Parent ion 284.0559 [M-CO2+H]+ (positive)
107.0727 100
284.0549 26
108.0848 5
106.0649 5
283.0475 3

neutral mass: 327.0377
candidate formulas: C13H10FNO8 (-1.8 ppm), C14H11F2NO4S (+2.3 ppm), C10H10N5O6P (+4.8 ppm), C14H12ClF2N3S (-7.3 ppm); 86 CHNOPSFCl formulas within 10 ppm
formula: C14H11F2NO4S
fragments: 107.0727 C7H9N+; 106.0649 C7H8N+
groups: carboxylic acid, aniline nitrogen, sulfonamide, benzene ring, aryl fluoride
smiles: CN(c1ccc(C(=O)O)cc1)S(=O)(=O)c1cc(F)cc(F)c1
instrument: Bruker timsTOF Pro 2
collision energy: 20 eV
ccs: 158.7
